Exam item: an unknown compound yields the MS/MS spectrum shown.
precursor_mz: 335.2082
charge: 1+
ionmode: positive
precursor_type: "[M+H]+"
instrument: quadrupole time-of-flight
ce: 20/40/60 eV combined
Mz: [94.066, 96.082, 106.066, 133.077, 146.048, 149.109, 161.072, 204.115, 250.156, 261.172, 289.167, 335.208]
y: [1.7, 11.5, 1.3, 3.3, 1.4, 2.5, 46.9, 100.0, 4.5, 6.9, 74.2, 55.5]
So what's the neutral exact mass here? 334.2005. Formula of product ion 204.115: C11H14N3O+. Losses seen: C2H6O (ethanol) to 289.167. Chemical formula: C17H26N4O3. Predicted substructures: ester; amide; tertiary amine; piperidine; imidazole. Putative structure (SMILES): CCOC(=O)c1[nH]c(C2CCN(CC(=O)NC3CC3)CC2)nc1C. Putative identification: ethyl 2-{1-[(cyclopropylcarbamoyl)methyl]piperidin-4-yl}-4-methyl-1H-imidazole-5-carboxylate.
